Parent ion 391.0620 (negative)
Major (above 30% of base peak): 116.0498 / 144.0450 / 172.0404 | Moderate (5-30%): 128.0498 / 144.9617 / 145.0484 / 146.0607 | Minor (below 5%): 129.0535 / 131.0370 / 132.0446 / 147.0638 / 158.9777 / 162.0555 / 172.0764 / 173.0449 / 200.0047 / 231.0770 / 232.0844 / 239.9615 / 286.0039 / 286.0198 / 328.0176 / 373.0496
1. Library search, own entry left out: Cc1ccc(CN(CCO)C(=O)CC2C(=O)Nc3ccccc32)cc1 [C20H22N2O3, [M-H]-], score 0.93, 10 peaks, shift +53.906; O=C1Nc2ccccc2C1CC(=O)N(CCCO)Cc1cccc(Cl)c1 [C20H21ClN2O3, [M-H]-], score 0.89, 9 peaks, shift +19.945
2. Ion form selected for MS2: [M-H]-
3. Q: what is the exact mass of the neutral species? 392.0694
4. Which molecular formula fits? C19H18Cl2N2O3
5. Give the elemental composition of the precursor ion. C19H17Cl2N2O3-
6. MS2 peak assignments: 172.0404 C10H6NO2-; 146.0607 C9H8NO-; 144.0450 C9H6NO-; 128.0498 C9H6N-; 116.0498 C8H6N-
7. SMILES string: O=C1Nc2ccccc2C1CC(=O)N(CCO)Cc1ccc(Cl)c(Cl)c1
8. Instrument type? Bruker timsTOF Pro 2
9. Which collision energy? 40 eV
10. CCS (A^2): 186.1
